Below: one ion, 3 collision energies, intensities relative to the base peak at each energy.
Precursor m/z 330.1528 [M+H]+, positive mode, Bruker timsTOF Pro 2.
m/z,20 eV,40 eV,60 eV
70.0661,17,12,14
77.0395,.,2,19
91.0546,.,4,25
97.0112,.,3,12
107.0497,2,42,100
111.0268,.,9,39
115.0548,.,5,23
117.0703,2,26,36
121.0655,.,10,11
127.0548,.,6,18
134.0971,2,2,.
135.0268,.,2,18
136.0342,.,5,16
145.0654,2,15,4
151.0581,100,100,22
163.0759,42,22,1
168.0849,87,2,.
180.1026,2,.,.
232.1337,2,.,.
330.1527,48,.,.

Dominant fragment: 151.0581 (C9H11S+) at low energy, 107.0497 (C7H7O+) at high energy.
Annotated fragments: 168.0849 C9H14NS+; 163.0759 C10H11O2+; 151.0581 C9H11S+; 145.0654 C10H9O+; 136.0342 C8H8S+; 135.0268 C8H7S+; 127.0548 C10H7+; 121.0655 C8H9O+
Which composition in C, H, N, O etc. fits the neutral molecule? C19H23NO2S
Tentative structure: c1cc(CCCC(=O)N2CCCC2c2ccc(C)s2)ccc1O
Compound: 4-(4-hydroxyphenyl)-1-[2-(5-methylthiophen-2-yl)pyrrolidin-1-yl]butan-1-one
